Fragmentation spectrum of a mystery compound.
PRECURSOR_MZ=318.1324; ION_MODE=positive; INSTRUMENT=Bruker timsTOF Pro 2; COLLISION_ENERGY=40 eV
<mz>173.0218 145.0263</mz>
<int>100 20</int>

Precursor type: [M+H]+
Monoisotopic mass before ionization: 317.1239
Which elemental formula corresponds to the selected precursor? C15H19F3NO3+
Can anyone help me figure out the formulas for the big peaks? 173.0218 C8H4F3O+; 145.0263 C7H4F3+
Formula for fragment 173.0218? C8H4F3O+
What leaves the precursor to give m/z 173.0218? C7H15NO2
What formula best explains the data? C15H18F3NO3
Unsaturation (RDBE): 6
Present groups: amide, alcohol, methoxy, benzene ring, piperidine, trifluoromethyl
Best-matching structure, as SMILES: COC1(CO)CCN(C(=O)c2cccc(C(F)(F)F)c2)CC1
